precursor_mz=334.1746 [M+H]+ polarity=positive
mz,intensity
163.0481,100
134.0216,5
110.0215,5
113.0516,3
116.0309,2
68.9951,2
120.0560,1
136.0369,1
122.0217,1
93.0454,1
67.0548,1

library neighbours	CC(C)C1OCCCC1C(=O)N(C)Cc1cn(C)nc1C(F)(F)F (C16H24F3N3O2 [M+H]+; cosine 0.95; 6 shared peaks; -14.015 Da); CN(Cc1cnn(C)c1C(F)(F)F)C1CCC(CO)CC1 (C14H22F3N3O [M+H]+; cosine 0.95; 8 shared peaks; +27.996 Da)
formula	C15H22F3N3O2
fragments	163.0481 C6H6F3N2+, 134.0216 C5H3F3N+
smiles	CC(C)C1OCCCC1C(=O)NCc1cn(C)nc1C(F)(F)F
instrument	Bruker timsTOF Pro 2
collision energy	60 eV
